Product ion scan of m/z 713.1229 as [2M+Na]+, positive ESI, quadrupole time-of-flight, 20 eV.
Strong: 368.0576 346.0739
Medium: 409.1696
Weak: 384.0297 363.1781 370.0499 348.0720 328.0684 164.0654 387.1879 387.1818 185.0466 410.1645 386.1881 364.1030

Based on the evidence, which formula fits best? C17H15NO5S
Structural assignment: C1CN(S(=O)(=O)c2ccc3c(c2)CCO3)c2c1cccc2C(=O)O
Which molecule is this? 1-(2,3-dihydro-1-benzofuran-5-sulfonyl)-2,3-dihydro-1H-indole-7-carboxylic acid
